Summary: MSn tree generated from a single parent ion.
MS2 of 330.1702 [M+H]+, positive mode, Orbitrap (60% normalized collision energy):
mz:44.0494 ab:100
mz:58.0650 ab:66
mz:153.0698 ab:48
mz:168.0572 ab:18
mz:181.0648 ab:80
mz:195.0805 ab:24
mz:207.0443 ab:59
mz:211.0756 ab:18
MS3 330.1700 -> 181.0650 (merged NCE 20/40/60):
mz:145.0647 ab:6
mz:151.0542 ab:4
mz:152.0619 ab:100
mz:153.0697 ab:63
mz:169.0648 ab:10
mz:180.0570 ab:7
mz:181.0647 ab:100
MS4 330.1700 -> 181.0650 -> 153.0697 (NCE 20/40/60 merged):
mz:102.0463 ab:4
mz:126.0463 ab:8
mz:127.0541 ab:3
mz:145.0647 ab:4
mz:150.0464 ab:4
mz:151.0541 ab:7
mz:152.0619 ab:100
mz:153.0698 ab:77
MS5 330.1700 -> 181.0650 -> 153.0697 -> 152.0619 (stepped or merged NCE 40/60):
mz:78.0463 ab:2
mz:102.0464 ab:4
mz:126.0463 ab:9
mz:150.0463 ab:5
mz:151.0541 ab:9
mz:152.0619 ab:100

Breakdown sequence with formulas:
C19H24NO4+ -(C6H15NO3)-> C13H9O+ -(CO)-> C12H9+ -(H)-> C12H8+
1. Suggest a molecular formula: C19H23NO4
2. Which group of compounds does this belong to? Morphinans
3. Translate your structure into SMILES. COC1=CC2C3Cc4ccc(OC)c(O)c4C2(CCN3C)CC1=O
4. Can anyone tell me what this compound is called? Sinomenine
